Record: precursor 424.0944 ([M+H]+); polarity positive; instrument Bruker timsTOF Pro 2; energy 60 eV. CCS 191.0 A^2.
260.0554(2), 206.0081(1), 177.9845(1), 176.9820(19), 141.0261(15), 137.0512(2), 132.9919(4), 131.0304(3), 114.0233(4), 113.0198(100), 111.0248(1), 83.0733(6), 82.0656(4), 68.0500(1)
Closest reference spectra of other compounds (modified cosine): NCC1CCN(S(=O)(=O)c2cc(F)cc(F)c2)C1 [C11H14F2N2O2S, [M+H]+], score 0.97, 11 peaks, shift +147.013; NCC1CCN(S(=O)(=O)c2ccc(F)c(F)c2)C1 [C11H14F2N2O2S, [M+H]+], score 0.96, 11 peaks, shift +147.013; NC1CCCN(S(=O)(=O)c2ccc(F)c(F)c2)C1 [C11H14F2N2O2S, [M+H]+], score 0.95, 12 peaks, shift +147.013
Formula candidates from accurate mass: C19H16F3N3O3S (+1.6 ppm), C20H9F4N7 (+3.7 ppm), C19H19ClF5NS (+5.8 ppm), C13H17Cl2F2N9O (-7.1 ppm), C17H15F6N3OS (+7.4 ppm); 232 CHNOPSFCl formulas within 10 ppm
Proposed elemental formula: C19H16F3N3O3S
Which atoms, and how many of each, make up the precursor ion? C19H17F3N3O3S+
Peak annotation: 176.9820 C6H3F2O2S+; 113.0198 C6H3F2+; 83.0733 C5H9N+; 82.0656 C5H8N+
Putative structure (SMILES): O=S(=O)(c1cc(F)cc(F)c1)N1CCCC(c2nc(-c3ccc(F)cc3)no2)C1
